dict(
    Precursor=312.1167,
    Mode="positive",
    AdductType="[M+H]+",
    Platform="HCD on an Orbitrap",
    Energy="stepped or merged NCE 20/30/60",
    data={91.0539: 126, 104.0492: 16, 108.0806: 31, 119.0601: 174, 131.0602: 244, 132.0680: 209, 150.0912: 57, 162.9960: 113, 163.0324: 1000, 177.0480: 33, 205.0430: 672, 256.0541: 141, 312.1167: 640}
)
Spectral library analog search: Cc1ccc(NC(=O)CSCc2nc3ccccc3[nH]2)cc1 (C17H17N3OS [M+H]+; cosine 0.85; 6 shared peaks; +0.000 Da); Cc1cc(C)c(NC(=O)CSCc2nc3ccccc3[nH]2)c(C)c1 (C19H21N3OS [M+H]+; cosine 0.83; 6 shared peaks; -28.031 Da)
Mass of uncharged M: 311.1092
Give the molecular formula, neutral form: C17H17N3OS
Fragment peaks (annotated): 205.0430 C10H9N2OS+, 177.0480 C9H9N2S+, 163.0324 C8H7N2S+, 150.0912 C9H12NO+, 132.0680 C8H8N2+, 131.0602 C8H7N2+, 119.0601 C7H7N2+, 91.0539 C7H7+
Which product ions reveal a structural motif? 91.0539 = benzyl/tropylium
Best-matching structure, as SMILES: O=C(CSCc1nc2ccccc2[nH]1)NCc1ccccc1
